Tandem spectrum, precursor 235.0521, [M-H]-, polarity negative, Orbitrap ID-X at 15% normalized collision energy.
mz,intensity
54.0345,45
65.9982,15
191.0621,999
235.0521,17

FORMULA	C11H9FN2O3
NEUTRAL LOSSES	CO2 (carbon dioxide) to 191.0621
SMILES	O=C(O)Cc1cc(=O)n(-c2ccc(F)cc2)[nH]1
NAME	2-[1-(4-fluorophenyl)-5-oxo-2,5-dihydro-1H-pyrazol-3-yl]acetic acid
